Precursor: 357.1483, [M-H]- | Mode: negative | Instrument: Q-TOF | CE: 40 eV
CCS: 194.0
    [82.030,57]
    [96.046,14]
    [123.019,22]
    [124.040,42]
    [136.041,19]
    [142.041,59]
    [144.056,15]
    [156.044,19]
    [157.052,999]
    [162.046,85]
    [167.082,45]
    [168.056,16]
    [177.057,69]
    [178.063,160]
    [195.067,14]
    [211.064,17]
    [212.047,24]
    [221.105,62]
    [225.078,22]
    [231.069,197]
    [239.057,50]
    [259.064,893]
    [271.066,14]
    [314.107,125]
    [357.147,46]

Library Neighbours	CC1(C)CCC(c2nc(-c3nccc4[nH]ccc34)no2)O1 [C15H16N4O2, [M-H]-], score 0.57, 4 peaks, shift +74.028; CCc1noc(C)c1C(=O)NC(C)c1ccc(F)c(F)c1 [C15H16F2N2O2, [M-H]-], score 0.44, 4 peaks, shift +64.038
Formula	C17H19FN6O2
Groups	amide; lactam; tertiary amine; pyridine; pyrazole; aryl fluoride
Smiles	CN1CC(N2CC(C(=O)Nc3ccn(-c4ncccc4F)n3)CC2=O)C1
